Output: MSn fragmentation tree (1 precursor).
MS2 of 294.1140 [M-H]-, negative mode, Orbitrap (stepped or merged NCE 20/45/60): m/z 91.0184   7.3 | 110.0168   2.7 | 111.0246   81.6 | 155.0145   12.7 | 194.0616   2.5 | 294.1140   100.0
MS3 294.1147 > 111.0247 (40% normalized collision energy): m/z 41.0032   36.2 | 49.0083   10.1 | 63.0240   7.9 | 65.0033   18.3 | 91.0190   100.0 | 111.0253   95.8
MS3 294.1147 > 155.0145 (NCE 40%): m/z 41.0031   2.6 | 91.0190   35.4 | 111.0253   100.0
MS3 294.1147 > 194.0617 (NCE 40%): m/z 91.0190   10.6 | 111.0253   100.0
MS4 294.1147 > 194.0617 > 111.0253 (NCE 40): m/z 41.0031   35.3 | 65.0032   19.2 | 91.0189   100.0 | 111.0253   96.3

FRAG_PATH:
C15H17FNO4- -(C9H13NO3)-> C6H4FO-
C15H17FNO4- -(C2H9FO3)-> C13H8NO-
{"formula": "C15H18FNO4", "smiles": "CC1CN(C(=O)c2c(O)cccc2F)CC2(CCOC2)O1"}
